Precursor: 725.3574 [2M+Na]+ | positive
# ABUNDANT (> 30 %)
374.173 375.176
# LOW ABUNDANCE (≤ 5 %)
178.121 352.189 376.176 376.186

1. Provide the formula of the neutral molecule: C22H25NO3
2. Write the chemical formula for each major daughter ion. 374.173 C22H25NNaO3+
3. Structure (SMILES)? CCOc1ccc2c(c1)CN(C(=O)C1CCCc3c(O)cccc31)CC2
4. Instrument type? Bruker timsTOF Pro 2
5. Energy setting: 60 eV
6. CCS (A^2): 267.0
